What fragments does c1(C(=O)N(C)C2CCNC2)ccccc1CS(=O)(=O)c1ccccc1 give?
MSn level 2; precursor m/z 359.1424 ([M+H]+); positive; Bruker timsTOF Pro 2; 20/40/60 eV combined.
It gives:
major [> 30 %] at m/z 359.143 [C19H23N2O3S+]; 125.006 [C6H5OS+].
moderate [5–30 %] at m/z 259.043 [C14H11O3S+]; 217.134 [C13H17N2O+]; 195.081; 177.070; 97.011 [C5H5S+].
minor [≤ 5 %] at m/z 194.073; 119.049 [C8H7O+]; 118.042 [C8H6O+]; 90.047 [C7H6+].
Ion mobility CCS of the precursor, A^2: 179.7
